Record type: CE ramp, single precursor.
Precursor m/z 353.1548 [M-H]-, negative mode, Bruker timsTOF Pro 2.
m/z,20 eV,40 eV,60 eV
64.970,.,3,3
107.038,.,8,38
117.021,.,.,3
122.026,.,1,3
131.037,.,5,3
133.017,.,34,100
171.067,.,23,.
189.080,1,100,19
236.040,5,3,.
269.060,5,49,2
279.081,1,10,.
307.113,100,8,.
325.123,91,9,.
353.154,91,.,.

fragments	325.123 C15H21N2O4S-; 307.113 C15H19N2O3S-; 269.060 C11H13N2O4S-; 189.080 C11H11NO2-
formula	C17H26N2O4S
smiles	CCOc1ccc(S(=O)(=O)N(CC)CC)cc1NC(=O)C1CCC1
name	N-[5-(diethylsulfamoyl)-2-ethoxyphenyl]cyclobutanecarboxamide
